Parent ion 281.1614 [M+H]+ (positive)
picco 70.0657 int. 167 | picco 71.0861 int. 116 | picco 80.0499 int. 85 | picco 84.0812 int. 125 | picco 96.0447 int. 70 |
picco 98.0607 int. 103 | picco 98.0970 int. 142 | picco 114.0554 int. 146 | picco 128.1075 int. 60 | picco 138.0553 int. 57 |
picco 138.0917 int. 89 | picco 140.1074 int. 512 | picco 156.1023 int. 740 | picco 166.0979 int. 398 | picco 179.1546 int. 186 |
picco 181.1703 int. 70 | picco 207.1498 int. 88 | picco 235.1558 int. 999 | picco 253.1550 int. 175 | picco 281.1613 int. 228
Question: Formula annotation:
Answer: C13H20N4O3
Question: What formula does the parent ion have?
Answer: C13H21N4O3+
Question: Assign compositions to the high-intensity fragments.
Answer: 235.1558 C12H19N4O+; 166.0979 C8H12N3O+; 70.0657 C4H8N+
Question: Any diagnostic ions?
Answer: 70.0657 = pyrrolinium (proline/pyrrolidine immonium)
Question: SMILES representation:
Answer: CC(C)CCn1cc(C(=O)N2CCCC2C(=O)O)nn1
Question: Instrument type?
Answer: Bruker timsTOF Pro 2
Question: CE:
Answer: 20/40/60 eV combined
Question: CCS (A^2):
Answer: 168.7
